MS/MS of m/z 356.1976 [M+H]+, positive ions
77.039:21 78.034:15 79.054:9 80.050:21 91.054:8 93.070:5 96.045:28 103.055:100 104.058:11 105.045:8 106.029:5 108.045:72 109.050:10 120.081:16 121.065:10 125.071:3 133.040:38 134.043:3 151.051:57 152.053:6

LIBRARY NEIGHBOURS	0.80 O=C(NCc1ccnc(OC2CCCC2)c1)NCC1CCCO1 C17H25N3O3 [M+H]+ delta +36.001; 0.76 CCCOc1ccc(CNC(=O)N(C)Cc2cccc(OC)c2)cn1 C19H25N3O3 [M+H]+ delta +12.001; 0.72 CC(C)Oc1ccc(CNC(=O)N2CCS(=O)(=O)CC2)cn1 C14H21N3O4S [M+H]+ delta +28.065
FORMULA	C20H25N3O3
PRECURSOR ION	C20H26N3O3+
SMILES	O=C(NCc1ccc(OC2CCCC2)nc1)NC(CO)c1ccccc1
INSTRUMENT	Bruker timsTOF Pro 2
COLLISION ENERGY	60 eV
CCS	193.4
